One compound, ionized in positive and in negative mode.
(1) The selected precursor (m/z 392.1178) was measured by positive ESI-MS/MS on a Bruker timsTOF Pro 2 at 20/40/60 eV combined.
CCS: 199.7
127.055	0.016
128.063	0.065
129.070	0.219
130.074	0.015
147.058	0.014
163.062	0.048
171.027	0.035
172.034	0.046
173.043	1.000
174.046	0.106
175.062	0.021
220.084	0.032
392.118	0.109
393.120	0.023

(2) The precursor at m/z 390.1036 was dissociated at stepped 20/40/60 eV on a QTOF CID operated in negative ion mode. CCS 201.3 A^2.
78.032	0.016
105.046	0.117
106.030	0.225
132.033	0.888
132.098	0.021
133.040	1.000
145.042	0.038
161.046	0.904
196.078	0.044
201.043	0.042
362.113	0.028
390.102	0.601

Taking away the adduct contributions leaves 391.1105 from 392.1178 as [M+H]+; 391.1109 from 390.1036 as [M-H]-.
Give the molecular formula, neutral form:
C20H17N5O2S
Key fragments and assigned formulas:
from the [M+H]+ precursor, 220.084 C9H10N5O2+; 173.043 C11H9S+; 172.034 C11H8S+; 171.027 C11H7S+; 163.062 C7H7N4O+
Predicted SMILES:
O=C(COc1ccc(-n2cnnn2)cc1)NC(c1ccccc1)c1cccs1
